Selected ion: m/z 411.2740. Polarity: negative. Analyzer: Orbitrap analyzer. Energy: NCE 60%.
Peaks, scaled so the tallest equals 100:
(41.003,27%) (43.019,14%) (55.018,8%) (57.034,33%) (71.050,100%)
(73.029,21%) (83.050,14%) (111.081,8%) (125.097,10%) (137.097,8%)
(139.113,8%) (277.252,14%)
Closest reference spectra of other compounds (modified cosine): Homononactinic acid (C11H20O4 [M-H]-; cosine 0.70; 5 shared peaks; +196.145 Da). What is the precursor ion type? [M-H]-. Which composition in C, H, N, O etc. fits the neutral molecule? C23H40O6. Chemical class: Lipids and lipid-like molecules > Prenol lipids > Diterpenoids. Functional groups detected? carboxylic acid, alcohol. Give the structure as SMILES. CC(=CC(C)CC(CO)CC(C)CC(C)C(C)O)C=C(CC(C)C(=O)O)C(=O)O.
